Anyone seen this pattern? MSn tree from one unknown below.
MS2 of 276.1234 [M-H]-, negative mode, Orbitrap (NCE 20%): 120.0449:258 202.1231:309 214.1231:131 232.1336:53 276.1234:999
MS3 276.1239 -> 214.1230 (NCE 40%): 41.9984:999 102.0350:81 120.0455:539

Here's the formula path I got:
C15H18NO4- -(CH2O3)-> C14H16NO-
FORMULA	C15H19NO4
SMILES	O=C(O)c1ccc(C(=O)N2CCCC2CCCO)cc1
